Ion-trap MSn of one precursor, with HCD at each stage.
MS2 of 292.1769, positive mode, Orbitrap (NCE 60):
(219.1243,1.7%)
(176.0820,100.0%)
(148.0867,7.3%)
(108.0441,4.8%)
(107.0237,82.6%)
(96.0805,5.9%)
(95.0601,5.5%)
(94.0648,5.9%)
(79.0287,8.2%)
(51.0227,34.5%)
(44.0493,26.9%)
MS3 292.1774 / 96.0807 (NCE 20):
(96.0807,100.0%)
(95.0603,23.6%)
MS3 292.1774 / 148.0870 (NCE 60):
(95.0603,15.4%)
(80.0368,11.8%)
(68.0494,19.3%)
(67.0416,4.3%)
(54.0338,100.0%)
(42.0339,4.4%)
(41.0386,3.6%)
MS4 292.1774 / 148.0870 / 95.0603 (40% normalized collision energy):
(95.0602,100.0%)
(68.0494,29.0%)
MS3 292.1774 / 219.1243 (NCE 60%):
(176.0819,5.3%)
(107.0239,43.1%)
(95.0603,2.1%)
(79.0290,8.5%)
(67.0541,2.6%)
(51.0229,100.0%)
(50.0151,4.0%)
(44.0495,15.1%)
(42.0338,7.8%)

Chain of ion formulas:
C14H22N5O2+, minus C8H12N4O2 gives C6H10N+
C14H22N5O2+, minus C6H12N2O2 gives C8H10N3+, minus C3H3N gives C5H7N2+
C14H22N5O2+, minus C3H7NO gives C11H15N4O+
What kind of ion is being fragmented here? [M+H]+
Provide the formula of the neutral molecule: C14H21N5O2
Propose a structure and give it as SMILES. CN(C)C(=O)CN1CCC(NC(=O)c2ccnnc2)CC1
